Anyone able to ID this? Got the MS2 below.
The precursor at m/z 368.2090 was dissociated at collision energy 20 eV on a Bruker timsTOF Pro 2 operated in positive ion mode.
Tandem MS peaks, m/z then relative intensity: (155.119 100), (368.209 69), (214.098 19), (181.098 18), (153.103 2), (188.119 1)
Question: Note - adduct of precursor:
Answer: [M+H]+
Question: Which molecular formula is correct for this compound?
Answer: C20H25N5O2
Question: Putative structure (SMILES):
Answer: CN1CC2C(CCCN2C(=O)NCCc2ccc(-n3cccn3)cc2)C1=O
